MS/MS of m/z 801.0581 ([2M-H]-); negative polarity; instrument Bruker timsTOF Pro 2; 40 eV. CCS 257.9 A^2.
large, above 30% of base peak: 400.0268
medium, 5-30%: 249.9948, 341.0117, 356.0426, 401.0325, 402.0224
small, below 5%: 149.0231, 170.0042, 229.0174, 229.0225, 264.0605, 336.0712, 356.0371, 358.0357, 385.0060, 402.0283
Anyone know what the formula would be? C16H16ClNO7S
Give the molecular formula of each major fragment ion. 400.0268 C16H15ClNO7S-, 356.0371 C15H15ClNO5S-, 249.9948 C8H9ClNO4S-, 149.0231 C8H5O3-
Groups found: carboxylic acid; methoxy; aniline nitrogen; sulfonamide; benzene ring; aryl chloride
Write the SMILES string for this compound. COc1cc(OC)c(NS(=O)(=O)c2cc(C(=O)O)ccc2OC)cc1Cl
